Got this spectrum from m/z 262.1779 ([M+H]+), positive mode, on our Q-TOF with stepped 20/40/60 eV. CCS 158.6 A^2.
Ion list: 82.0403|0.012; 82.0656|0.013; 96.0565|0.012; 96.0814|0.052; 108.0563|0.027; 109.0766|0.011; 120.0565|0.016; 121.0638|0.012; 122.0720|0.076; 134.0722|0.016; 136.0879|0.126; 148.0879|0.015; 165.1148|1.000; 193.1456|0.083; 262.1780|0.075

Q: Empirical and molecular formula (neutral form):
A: C12H19N7
Q: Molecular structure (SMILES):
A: CCn1ncnc1CN1CCCCC1c1nc[nH]n1
